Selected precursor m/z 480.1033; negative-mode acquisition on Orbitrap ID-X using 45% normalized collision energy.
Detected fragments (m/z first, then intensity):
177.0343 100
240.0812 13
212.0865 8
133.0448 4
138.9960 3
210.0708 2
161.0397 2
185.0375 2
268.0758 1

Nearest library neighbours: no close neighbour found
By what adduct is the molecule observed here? [M-H]-
State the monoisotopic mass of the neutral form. 481.1108
Provide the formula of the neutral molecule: C24H20FN3O5S
List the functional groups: ester, lactam, ketone, benzene ring, pyridine, thiazole, aryl fluoride
Translate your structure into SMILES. CCOC(=O)c1sc(N2C(=O)C(=O)C(=C(O)c3ccc(C)c(F)c3)C2c2cccnc2)nc1C
